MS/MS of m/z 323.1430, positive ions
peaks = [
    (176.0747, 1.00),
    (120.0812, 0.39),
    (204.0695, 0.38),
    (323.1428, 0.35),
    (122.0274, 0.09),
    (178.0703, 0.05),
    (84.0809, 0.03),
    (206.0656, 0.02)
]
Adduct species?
[M+H]+
Which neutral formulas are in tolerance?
C16H22N2O3S (+1.9 ppm), C11H17F3N6O2 (-2.4 ppm), C15H25Cl2FN2 (-6.7 ppm), C18H20F2O3 (-7.2 ppm), C17H23O4P (+7.2 ppm); 44 CHNOPSFCl formulas within 10 ppm
Best-fit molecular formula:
C16H22N2O3S
Molecular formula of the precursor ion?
C16H23N2O3S+
Are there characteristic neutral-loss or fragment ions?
84.0809 = tetrahydropyridinium (piperidine type)
IHD?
7
In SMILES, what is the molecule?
CCS(=O)(=O)N1CCC(C(=O)N2CCc3ccccc32)CC1
Which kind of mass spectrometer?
Bruker timsTOF Pro 2
Energy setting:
20 eV
Collision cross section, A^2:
172.5
